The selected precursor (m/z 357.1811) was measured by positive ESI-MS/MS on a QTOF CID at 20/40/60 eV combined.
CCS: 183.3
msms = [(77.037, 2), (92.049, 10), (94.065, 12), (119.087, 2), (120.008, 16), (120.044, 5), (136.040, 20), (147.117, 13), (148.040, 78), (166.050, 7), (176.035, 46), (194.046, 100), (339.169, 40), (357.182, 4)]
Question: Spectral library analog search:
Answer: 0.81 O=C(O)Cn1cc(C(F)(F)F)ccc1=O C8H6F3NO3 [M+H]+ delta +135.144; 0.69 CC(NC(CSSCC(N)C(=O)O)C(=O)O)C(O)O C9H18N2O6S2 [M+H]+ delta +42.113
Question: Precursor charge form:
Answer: [M+H]+
Question: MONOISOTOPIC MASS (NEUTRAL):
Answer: 356.1736
Question: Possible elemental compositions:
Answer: C20H24N2O4 (+0.6 ppm), C18H29FN2S2 (-5.0 ppm), C19H27F2O2P (+6.0 ppm), C14H29ClN2O6 (+6.8 ppm), C8H21F5N8O2 (+8.6 ppm); 59 CHNOPSFCl formulas within 10 ppm
Question: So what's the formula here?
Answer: C20H24N2O4
Question: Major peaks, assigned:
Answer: 194.046 C9H8NO4+, 176.035 C9H6NO3+, 148.040 C8H6NO2+
Question: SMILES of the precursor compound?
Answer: Cc1cc(C)c(CCNC(=O)COC(=O)c2ccc(C)[nH]c2=O)c(C)c1
